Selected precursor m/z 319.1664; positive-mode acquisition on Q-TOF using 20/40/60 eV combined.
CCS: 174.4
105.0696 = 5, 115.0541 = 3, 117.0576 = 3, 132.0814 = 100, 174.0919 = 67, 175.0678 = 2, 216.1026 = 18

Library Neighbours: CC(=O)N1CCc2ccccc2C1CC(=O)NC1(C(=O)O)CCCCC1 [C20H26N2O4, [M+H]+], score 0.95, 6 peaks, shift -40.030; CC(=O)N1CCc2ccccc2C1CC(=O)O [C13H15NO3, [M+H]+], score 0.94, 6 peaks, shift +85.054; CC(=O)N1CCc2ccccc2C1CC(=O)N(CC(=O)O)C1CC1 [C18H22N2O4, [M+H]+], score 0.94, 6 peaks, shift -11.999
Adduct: [M+H]+
Neutral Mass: 318.1580
Formula: C17H22N2O4
Fragments: 216.1026 C13H14NO2+, 174.0919 C11H12NO+, 132.0814 C9H10N+, 105.0696 C8H9+
Smiles: C(C)(=O)N1CCc2ccccc2C1CC(=O)NC(CC)C(=O)O
